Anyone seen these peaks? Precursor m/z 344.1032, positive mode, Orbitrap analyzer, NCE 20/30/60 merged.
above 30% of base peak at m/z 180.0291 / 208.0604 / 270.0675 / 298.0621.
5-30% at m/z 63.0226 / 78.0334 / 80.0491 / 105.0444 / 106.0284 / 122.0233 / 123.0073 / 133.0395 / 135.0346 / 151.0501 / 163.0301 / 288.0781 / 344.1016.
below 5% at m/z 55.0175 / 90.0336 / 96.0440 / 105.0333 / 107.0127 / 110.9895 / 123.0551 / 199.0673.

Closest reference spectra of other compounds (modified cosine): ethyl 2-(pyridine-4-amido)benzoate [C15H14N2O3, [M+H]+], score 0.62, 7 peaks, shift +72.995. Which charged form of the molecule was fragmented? [M+H]+. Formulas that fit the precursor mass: C14H18ClF4NO2 (-0.9 ppm), C13H23Cl2NO5 (+1.7 ppm), C17H14FN3O4 (-2.7 ppm), C7H18ClF4N7S (-2.9 ppm), C17H20ClF2NS (-4.0 ppm); 43 CHNOPSFCl formulas within 5 ppm. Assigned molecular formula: C17H14FN3O4. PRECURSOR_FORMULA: C17H15FN3O4+. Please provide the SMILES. CCOC(=O)Cn1cc(-c2nc(-c3ccccc3F)no2)ccc1=O.
